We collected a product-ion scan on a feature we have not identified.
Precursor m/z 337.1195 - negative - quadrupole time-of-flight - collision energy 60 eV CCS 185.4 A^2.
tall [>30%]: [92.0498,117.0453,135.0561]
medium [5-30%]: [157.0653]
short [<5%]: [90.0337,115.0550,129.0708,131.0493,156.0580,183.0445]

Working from [M-H]-: M = 337.1195 + 1.0073 = 338.1268 Da.
Note: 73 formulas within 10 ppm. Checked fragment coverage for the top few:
C19H18N2O4 +0.4 ppm, 100%
C9H16F2N8O4 +1.5 ppm, 100%
C12H18N8O2S -1.7 ppm, 100%
Result: C19H18N2O4 (+0.4 ppm, RDBE 12). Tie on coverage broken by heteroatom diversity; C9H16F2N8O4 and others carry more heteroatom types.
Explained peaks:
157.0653 C11H9O-, loss of C8H8N2O3
156.0580 C11H8O-, loss of C8H9N2O3
135.0561 C7H7N2O-, loss of C12H10O3
129.0708 C10H9-, loss of C9H8N2O4
117.0453 C7H5N2-, loss of C12H12O4
92.0498 C6H6N-, loss of C13H11NO4
Pretty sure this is NC(=O)c1ccc(NC(=O)CC2(C(=O)O)Cc3ccccc3C2)cc1 - formula checks out as C19H18N2O4.
